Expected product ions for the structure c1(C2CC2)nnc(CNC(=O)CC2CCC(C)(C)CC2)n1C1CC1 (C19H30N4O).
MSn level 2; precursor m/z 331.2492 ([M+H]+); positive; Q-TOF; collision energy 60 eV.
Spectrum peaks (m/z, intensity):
179.129;0.26 "C9H15N4+"
162.103;1.00 "C9H12N3+"
161.094;0.12
160.088;0.18 "C9H10N3+"
150.103;0.71 "C8H12N3+"
147.080;0.15 "C10H11O+"
137.082;0.31 "C6H9N4+"
134.072;0.25 "C7H8N3+"
122.072;0.82 "C6H8N3+"
121.064;0.12 "C8H9O+"
110.072;0.60 "C5H8N3+"
94.066;0.27 "C6H8N+"
93.045;0.26 "C5H5N2+"
83.085;0.12 "C6H11+"
81.070;0.11 "C6H9+"
77.039;0.11 "C6H5+"
